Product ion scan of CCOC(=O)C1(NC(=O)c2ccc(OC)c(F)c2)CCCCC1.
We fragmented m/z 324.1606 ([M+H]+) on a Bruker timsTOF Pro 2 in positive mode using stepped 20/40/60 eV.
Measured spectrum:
**> 30 %** 153.035 [C8H6FO2+] 250.124 [C14H17FNO2+]
**5–30 %** 77.039 95.030 [C6H4F+] 110.017 [C6H3FO+] 125.040 [C7H6FO+]
**≤ 5 %** 97.045 [C6H6F+] 278.120 [C15H17FNO3+]
